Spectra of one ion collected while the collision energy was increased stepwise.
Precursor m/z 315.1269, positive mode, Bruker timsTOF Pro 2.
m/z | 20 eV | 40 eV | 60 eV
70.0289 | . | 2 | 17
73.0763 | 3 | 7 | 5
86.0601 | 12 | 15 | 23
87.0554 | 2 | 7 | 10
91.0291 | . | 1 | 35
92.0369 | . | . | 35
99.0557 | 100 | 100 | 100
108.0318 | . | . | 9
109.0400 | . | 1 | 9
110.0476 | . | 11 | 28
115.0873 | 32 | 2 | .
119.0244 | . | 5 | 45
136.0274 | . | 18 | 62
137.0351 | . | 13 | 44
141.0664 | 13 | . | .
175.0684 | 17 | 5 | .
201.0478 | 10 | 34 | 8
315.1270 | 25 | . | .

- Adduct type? [M+H]+
- Formula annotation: C13H16F2N4O3
- Propose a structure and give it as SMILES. N(C(=O)N1CCNC(=O)CC1)c1cccnc1OCC(F)F
